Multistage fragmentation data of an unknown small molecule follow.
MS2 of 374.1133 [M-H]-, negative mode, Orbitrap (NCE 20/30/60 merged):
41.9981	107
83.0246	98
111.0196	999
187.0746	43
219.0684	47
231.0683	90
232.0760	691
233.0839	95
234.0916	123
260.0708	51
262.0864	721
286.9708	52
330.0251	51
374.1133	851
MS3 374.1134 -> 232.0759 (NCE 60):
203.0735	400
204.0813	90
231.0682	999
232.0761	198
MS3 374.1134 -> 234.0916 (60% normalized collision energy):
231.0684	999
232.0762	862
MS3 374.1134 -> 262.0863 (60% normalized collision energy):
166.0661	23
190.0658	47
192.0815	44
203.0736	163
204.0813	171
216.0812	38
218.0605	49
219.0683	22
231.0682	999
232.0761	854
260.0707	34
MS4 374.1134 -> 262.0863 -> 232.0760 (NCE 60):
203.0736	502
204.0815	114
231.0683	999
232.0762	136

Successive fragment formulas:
C21H16N3O4- -(C5H6N2O3)-> C16H10NO-
C21H16N3O4- -(C5H4N2O3)-> C16H12NO-
C21H16N3O4- -(C4H4N2O2)-> C17H12NO2- -(CH2O)-> C16H10NO-
- Neutral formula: C21H17N3O4
- What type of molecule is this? Organoheterocyclic compounds > Indoles and derivatives > Pyridoindoles
- Putative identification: Nortadalafil
- Candidate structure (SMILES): O=C1NCC(=O)N2C1Cc1c([nH]c3ccccc13)C2c1ccc2c(c1)OCO2
